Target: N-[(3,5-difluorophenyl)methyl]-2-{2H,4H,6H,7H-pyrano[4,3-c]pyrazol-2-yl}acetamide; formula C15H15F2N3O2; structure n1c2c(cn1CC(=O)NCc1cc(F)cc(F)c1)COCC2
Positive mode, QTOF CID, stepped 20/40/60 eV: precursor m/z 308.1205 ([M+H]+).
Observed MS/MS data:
308.1209	100
290.1113	13
278.1108	32
233.0894	8
137.0717	31
127.0360	49
107.0611	29
101.0200	4
80.0500	3
Ion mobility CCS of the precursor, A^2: 175.7
